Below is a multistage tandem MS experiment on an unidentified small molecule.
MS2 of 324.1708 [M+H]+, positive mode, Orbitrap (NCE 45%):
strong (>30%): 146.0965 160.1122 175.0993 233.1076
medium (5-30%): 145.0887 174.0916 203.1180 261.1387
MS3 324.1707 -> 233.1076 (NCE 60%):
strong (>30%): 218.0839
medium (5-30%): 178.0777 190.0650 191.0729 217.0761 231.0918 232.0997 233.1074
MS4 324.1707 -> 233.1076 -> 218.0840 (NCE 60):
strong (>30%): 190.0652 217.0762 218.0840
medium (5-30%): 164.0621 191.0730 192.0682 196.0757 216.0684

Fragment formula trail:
C19H22N3O2+ -(C3H9NO2)-> C16H13N2+ -(CH3)-> C15H10N2+
FORMULA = C19H21N3O2
SMILES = c1cc(NC2CCCN(c3ccccc3)C2=O)cc(C(N)=O)c1C
